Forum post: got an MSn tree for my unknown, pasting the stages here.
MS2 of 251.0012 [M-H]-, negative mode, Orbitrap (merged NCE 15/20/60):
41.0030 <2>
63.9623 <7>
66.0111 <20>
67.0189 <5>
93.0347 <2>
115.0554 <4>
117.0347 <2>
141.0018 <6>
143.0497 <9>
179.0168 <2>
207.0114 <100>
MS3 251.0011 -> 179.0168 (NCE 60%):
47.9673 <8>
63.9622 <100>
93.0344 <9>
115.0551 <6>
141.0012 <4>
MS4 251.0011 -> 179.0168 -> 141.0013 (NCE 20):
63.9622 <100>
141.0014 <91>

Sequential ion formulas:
C11H7O5S- -(C2O3)-> C9H7O2S- -(C3H2)-> C6H5O2S-
Predicted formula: C11H8O5S. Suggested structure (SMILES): O=C(O)c1ccoc1S(=O)(=O)c1ccccc1.
